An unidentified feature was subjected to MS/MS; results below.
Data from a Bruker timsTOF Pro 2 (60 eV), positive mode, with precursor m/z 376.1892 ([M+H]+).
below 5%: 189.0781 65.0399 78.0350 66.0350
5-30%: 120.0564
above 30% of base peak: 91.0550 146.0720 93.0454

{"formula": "C20H21N7O", "smiles": "CC(NC(=O)NCc1ccc(Cn2ccnc2)cc1)c1nnc2ccccn12"}
